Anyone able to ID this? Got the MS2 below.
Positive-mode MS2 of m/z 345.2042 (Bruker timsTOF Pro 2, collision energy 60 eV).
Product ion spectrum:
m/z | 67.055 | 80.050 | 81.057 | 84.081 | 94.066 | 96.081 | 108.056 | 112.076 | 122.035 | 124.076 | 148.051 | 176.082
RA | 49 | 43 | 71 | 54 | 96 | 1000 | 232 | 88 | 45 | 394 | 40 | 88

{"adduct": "[M+H]+", "formula": "C17H24N6O2", "smiles": "CC(C)(C)c1noc(CN2CCC(C(=O)Nc3ncccn3)CC2)n1", "name": "1-[(3-tert-butyl-1,2,4-oxadiazol-5-yl)methyl]-N-(pyrimidin-2-yl)piperidine-4-carboxamide"}
